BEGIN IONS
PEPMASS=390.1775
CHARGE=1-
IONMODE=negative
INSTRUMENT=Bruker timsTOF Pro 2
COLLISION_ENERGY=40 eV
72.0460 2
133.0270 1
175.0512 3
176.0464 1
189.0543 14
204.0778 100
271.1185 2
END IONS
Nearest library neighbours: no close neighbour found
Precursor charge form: [M+HCOO]-
Possible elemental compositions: C11H24N9O2P (+0.7 ppm), C17H23N5O3 (-2.3 ppm), C11H28ClN5O5 (+4.1 ppm), C13H27N7S2 (+6.8 ppm), C11H29FN5O2PS (+8.5 ppm); 38 CHNOPSFCl formulas within 10 ppm
What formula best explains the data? C17H23N5O3
Assigned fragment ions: 204.0778 C10H10N3O2-
Resolved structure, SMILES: CNC(=O)CC1(O)CCCN(C(=O)c2cnn(C)c2-n2cccc2)C1
